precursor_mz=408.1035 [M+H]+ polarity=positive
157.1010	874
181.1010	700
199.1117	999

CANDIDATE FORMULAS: C20H22ClNO4S (+1.0 ppm), C18H18FN3O5S (+2.7 ppm), C21H14F5NO2 (+4.3 ppm), C14H22F4NO4PS (+4.7 ppm); 96 CHNOPSFCl formulas within 5 ppm
FORMULA: C20H22ClNO4S
FRAGMENTS: 199.1117 C14H15O+; 181.1010 C14H13+; 157.1010 C12H13+
SMILES: Cc1ccc2c(c1CCC(=O)O)CCC(NS(=O)(=O)c1ccc(Cl)cc1)C2
NAME: terutroban
INSTRUMENT: Orbitrap ID-X
COLLISION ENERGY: NCE 30
